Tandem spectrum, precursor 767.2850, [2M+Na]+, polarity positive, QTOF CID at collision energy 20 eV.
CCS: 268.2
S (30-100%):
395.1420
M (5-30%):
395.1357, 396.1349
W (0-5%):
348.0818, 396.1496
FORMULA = C20H21FN2O4
